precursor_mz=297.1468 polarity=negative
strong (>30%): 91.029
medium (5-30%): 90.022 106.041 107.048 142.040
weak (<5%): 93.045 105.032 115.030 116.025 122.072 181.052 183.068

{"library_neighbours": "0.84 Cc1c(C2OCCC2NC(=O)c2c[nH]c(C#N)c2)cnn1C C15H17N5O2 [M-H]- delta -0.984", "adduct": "[M-H]-", "formula": "C15H18N6O", "fragments": "106.041 C5H4N3-, 91.029 C5H3N2-, 90.022 C5H2N2-", "smiles": "CCN1CCN(C(=O)c2cc(C#N)c[nH]2)CC1c1ncc[nH]1", "instrument": "Bruker timsTOF Pro 2", "collision_energy": "60 eV", "ccs": "169.1"}
